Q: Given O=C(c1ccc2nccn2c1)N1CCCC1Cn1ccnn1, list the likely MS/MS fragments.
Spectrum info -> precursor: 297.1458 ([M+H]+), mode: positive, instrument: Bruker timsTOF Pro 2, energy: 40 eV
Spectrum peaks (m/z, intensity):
117.045(22) "C7H5N2+",131.061(8),132.068(100),145.040(75) "C8H5N2O+",159.056(10) "C9H7N2O+",
159.092(16),174.067(8) "C9H8N3O+",228.113(47) "C13H14N3O+"
